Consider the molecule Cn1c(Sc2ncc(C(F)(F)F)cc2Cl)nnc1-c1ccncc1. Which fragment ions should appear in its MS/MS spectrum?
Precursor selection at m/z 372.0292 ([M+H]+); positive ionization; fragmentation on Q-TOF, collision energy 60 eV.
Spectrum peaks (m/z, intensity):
- major [> 30 %]: 105.045, 179.983, 174.987, 191.039
- moderate [5–30 %]: 163.033, 119.061, 79.042, 123.014, 177.994, 133.064, 322.037, 78.034, 82.040, 104.050
